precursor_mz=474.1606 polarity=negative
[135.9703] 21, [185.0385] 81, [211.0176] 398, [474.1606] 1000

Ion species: [M-H]-
Formula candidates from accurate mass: C25H25N5O3S (+0.1 ppm), C19H26N9O2PS (+2.3 ppm), C16H25F4N5O7 (-2.4 ppm), C16H33N3O9S2 (+4.3 ppm); 128 CHNOPSFCl formulas within 5 ppm
Give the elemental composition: C25H25N5O3S
Degrees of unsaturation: 16
SMILES: NS(=O)(=O)c1cccc(CNC(=O)NCc2cn(Cc3ccccc3)nc2-c2ccccc2)c1
Instrument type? Orbitrap ID-X
Which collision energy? 20% (normalized)
